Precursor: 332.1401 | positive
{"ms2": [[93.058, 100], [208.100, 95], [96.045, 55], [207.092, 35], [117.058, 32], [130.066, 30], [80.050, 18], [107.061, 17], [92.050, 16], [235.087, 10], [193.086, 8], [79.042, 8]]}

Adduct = [M+H]+
Neutral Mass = 331.1321
Candidate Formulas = C11H26ClN3O4S (-1.3 ppm), C20H17N3O2 (+2.3 ppm), C18H22NO3P (-2.7 ppm), C12H27ClNO5P (+3.9 ppm); 56 CHNOPSFCl formulas within 10 ppm
Formula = C20H17N3O2
Smiles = C#Cc1cccc(N(Cc2ccncc2)C(=O)Cc2cc(C)on2)c1
Instrument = Bruker timsTOF Pro 2
Collision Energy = 40 eV
Ccs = 183.8
